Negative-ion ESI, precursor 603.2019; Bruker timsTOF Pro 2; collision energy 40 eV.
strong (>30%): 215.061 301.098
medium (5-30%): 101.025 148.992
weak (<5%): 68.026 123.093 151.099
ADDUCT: [2M-H]-
FORMULA: C11H18N4O4S
GROUPS: carboxylic acid; sulfonamide; piperidine
SMILES: O=C(O)CCCS(=O)(=O)N1CCCC(n2ccnn2)C1
